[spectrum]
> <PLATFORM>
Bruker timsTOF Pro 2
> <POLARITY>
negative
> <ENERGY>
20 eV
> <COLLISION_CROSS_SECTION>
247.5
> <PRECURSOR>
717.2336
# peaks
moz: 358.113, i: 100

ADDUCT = [2M-H]-
FORMULA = C16H22FNO5S
